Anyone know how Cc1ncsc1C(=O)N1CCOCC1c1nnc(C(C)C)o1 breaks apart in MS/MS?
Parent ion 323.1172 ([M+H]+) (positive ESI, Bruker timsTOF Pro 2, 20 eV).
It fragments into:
Tall [30-100%]: 126.001 [C5H4NOS+]
Medium [5-30%]: 211.054 [C9H11N2O2S+], 238.065, 323.118 [C14H19N4O3S+]
CCS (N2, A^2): 173.6
